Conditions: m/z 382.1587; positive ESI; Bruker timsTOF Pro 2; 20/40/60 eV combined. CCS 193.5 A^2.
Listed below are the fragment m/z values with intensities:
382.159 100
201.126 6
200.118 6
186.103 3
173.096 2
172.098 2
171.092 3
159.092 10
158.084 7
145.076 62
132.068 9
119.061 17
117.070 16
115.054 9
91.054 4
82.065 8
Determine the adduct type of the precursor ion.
[M+H]+
Elemental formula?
C21H23N3O2S
Structure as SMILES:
O=S(=O)(c1ccc2c(c1)CCC2)N1CCC(c2nc3ccccc3[nH]2)CC1
